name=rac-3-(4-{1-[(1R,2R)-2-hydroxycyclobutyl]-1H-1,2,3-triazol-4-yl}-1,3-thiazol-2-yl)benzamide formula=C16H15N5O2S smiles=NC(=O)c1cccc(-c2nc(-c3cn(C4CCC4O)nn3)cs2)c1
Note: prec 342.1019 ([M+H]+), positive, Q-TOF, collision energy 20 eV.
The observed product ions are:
342.102 39 C16H16N5O2S+
314.096 24
297.070 5
296.089 5
286.065 13
279.056 3
272.061 84 C12H10N5OS+
245.039 7
244.055 100
232.064 2
231.055 4
227.027 6
217.043 3
201.051 3
174.035 3
70.994 3
Collision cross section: 246.0
